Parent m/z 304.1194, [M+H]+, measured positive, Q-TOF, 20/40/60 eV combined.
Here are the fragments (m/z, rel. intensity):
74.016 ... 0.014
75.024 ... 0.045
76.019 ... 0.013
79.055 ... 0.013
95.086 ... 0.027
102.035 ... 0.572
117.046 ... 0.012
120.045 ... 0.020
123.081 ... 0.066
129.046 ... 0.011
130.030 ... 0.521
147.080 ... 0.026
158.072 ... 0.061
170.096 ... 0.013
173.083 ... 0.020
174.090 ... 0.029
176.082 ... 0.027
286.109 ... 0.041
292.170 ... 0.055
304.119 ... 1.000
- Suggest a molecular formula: C17H13N5O
- Translate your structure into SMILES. Cn1cnc(-c2cccc(NC(=O)c3cccc(C#N)c3)c2)n1
